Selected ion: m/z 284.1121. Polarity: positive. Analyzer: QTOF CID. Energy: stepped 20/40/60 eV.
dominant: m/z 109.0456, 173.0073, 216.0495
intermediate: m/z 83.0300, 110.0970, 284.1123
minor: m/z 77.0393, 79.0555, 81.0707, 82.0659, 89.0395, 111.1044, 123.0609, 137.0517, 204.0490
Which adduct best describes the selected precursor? [M+H-H2O]+. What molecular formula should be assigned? C14H20FNO3S. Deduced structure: O=S(=O)(c1cccc(F)c1C)N(C)CC1(O)CCCC1.
